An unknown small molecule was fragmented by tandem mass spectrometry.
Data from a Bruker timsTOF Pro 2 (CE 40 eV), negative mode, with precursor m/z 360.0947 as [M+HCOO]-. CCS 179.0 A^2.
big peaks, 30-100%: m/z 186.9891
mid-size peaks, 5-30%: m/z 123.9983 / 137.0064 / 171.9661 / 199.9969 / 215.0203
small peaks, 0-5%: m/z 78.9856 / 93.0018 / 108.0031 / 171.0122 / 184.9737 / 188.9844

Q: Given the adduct [M+HCOO]-, what is the neutral mass? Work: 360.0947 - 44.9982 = 315.0965 Da.
Elemental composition C14H21NO3S2 (+0.7 ppm, RDBE 5), picked from 46 formulas within 10 ppm.
Main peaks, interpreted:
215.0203 C9H11O2S2-, loss of C6H11NO3
186.9891 C7H7O2S2-, loss of C8H15NO3
184.9737 C7H5O2S2-, loss of C8H17NO3
171.9661 C6H4O2S2-, loss of C9H18NO3
137.0064 C7H5OS-, loss of C8H17NO4S
123.9983 C6H4OS-, loss of C9H18NO4S
Identity: N-tert-butyl-2-[(4-methanesulfonylphenyl)sulfanyl]propanamide, C14H21NO3S2, structure CC(Sc1ccc(S(C)(=O)=O)cc1)C(=O)NC(C)(C)C.
